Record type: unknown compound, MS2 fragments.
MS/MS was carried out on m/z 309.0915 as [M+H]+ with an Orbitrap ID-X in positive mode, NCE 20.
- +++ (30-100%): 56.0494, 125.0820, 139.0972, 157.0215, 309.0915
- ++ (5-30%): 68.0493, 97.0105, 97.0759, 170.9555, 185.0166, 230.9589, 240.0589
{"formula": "C14H14ClFN4O", "groups": "amide; benzene ring; aryl fluoride; aryl chloride", "smiles": "O=C(CCc1c(F)cccc1Cl)N1CC(n2ccnn2)C1"}
